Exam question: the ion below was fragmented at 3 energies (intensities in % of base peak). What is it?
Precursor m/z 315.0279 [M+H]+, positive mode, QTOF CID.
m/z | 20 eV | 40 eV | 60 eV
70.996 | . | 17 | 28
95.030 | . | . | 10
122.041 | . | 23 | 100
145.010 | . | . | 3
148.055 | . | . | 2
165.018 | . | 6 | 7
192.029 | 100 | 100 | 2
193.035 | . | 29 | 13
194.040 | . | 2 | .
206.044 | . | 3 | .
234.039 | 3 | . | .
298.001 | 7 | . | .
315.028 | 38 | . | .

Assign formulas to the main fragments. 192.029 C10H7FNS+, 95.030 C6H4F+
Best-fit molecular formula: C12H11FN2O3S2
Propose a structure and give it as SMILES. NC(=O)CS(=O)(=O)Cc1csc(-c2ccc(F)cc2)n1
Molecule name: 2-{[2-(4-fluorophenyl)-1,3-thiazol-4-yl]methanesulfonyl}acetamide
